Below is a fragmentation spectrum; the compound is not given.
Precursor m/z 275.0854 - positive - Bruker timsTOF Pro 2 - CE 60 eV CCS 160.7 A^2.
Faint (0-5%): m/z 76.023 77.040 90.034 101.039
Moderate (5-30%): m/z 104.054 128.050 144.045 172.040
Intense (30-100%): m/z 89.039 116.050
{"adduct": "[M+H]+", "neutral_mass": "274.0776", "precursor_ion": "C14H15N2O2S+", "fragments": "172.040 C10H6NO2+; 144.045 C9H6NO+; 116.050 C8H6N+", "diagnostic_ions": "77.040 = phenyl", "formula": "C14H14N2O2S", "smiles": "O=C(c1c[nH]c2ccccc2c1=O)N1CCSCC1"}
